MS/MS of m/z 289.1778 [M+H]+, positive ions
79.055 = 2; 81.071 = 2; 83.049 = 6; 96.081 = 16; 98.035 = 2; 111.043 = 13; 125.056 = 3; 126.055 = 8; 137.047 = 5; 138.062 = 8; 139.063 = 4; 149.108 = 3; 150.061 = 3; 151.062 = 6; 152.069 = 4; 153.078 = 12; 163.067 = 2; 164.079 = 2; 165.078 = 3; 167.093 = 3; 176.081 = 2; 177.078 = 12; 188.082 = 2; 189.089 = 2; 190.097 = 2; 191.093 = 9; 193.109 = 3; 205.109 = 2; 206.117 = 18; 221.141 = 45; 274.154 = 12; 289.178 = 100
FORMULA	C14H20N6O
FRAGMENTS	221.141 C11H17N4O+; 206.117 C10H14N4O+; 96.081 C6H10N+
GROUPS	methoxy, piperidine, pyrazole, pyrimidine
SMILES	COc1c(N)ncnc1N1CCC(Cn2cccn2)CC1
NAME	5-methoxy-6-{4-[(1H-pyrazol-1-yl)methyl]piperidin-1-yl}pyrimidin-4-amine
INSTRUMENT	Bruker timsTOF Pro 2
COLLISION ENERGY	20/40/60 eV combined
CCS	161.3
